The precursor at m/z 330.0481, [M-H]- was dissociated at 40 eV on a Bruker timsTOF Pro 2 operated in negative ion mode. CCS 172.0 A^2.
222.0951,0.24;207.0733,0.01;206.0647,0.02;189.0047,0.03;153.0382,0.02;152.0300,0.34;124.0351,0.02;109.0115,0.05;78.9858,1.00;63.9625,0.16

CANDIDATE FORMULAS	C13H17NO5S2 (+1.7 ppm), C12H4F3N9 (+3.6 ppm), C14H5N9O2 (-3.8 ppm), C12H20Cl2FNO2S (-6.7 ppm), C8H15F2N5O3S2 (-9.2 ppm); 86 CHNOPSFCl formulas within 10 ppm
FORMULA	C13H17NO5S2
PRECURSOR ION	C13H16NO5S2-
FRAGMENTS	189.0047 C7H9O2S2-; 152.0300 C8H8OS-; 109.0115 C6H5S-; 78.9858 CH3O2S-; 63.9625 O2S-
SMILES	Cc1sc(C(=O)N2CCCC2C(=O)O)cc1CS(C)(=O)=O
